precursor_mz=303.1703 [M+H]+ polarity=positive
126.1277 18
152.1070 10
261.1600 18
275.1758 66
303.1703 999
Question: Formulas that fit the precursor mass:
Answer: C17H22N2O3 (-0.1 ppm), C12H25F3N2OS (-3.1 ppm), C12H22F4N2O2 (+4.2 ppm); 12 CHNOPSFCl formulas within 5 ppm
Question: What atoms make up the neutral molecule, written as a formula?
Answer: C17H22N2O3
Question: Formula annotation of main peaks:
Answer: 275.1758 C16H23N2O2+
Question: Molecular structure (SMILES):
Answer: COc1ccc(N2C(=O)CC(N3CCC(C)CC3)C2=O)cc1
Question: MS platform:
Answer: Orbitrap ID-X
Question: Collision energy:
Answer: NCE 20
